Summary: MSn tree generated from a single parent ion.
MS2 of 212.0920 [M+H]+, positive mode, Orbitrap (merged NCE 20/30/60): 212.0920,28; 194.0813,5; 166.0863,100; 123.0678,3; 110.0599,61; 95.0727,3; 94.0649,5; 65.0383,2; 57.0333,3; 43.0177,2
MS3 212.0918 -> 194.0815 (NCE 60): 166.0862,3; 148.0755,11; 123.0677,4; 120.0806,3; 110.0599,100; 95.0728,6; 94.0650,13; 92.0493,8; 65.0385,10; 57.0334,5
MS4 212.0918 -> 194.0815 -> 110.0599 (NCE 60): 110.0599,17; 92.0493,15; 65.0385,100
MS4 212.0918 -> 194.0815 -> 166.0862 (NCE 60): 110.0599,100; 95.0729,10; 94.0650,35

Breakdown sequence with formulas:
C10H14NO4+ -(H2O)-> C10H12NO3+ -(C4H4O2)-> C6H8NO+
C10H14NO4+ -(H2O)-> C10H12NO3+ -(CO)-> C9H12NO2+
1. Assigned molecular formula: C10H13NO4
2. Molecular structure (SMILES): c1cn(CC(C)(O)C(=O)O)c(=O)cc1C
